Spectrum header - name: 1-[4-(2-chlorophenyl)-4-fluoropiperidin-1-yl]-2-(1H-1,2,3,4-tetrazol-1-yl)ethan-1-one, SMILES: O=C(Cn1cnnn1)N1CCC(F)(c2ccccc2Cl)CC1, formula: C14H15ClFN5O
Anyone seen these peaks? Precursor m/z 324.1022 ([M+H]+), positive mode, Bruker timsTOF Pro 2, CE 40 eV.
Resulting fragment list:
peak|ProductMz|Relative
1|192.0582|100
2|142.0783|79
3|212.0646|52
4|141.0704|36
5|165.0473|36
6|88.0565|35
7|125.0160|29
8|206.0738|28
9|130.0777|27
10|226.0802|21
11|149.0159|18
12|129.0703|18
Ion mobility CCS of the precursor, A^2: 177.5
